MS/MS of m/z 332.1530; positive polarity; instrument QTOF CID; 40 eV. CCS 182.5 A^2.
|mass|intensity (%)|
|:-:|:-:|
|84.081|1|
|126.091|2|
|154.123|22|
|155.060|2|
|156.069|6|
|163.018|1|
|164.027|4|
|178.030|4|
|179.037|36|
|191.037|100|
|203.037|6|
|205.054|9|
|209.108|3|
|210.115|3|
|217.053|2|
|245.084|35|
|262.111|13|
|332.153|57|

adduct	[M+H]+
candidate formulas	C18H22ClN3O (+1.8 ppm), C11H25NO10 (-6.4 ppm), C21H18FN3 (-8.3 ppm), C12H27Cl2N3O3 (+8.4 ppm); 44 CHNOPSFCl formulas within 10 ppm
formula	C18H22ClN3O
smiles	CCCC(=O)NC1CCN(c2ccnc3cc(Cl)ccc23)CC1
